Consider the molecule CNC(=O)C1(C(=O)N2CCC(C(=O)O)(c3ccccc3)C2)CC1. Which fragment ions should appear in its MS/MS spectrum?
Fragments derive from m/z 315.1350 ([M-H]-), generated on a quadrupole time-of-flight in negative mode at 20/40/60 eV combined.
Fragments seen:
84.0444 7 (C4H6NO-) / 110.0610 6 (C6H8NO-) / 141.0669 35 (C6H9N2O2-) / 271.1459 100 (C16H19N2O2-)
Ion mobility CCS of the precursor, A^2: 238.7
